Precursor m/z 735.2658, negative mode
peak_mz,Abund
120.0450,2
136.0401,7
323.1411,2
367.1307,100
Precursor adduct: [2M-H]-
Q: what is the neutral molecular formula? C20H20N2O5
Best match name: (2R)-1-{3-[(2-carbamoylphenoxy)methyl]benzoyl}pyrrolidine-2-carboxylic acid
In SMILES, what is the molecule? NC(=O)c1ccccc1OCc1cccc(C(=O)N2CCCC2C(=O)O)c1
Which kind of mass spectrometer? Bruker timsTOF Pro 2
Which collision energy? 20/40/60 eV combined
CCS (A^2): 259.4
